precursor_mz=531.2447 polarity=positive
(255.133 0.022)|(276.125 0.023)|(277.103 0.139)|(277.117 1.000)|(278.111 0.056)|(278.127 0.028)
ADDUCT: [2M+Na]+
FORMULA: C13H14N6
FRAGMENTS: 277.117 C13H14N6Na+
INSTRUMENT: Bruker timsTOF Pro 2
COLLISION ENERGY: 20 eV
